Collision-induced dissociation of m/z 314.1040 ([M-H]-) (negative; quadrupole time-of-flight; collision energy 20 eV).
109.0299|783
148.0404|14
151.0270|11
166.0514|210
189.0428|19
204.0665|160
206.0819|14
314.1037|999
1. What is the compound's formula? C17H17NO5
2. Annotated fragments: 204.0665 C11H10NO3-, 166.0514 C8H8NO3-, 109.0299 C6H5O2-
3. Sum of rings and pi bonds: 10
4. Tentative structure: COc1ccc(C(=O)NCC2COc3ccccc3O2)c(O)c1
